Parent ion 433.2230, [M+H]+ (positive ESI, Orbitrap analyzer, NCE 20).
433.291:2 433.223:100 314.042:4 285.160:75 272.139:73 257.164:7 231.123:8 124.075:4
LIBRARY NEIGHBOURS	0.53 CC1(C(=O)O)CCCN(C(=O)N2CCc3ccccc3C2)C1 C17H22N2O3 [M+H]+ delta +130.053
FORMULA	C25H28N4O3
SMILES	c1cc(NC(=O)CN2CCC(c3nc(-c4ccc(OC)cc4)no3)CC2)cc2c1CCC2
